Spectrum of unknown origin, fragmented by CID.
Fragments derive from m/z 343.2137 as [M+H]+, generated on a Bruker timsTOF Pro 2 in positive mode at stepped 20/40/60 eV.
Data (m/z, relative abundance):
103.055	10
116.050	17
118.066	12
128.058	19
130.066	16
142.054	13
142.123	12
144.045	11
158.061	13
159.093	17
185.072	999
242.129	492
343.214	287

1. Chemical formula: C19H26N4O2
2. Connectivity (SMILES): CC(CNC(=O)c1cnn(C)c1-c1ccccc1)N1CCOCC1C
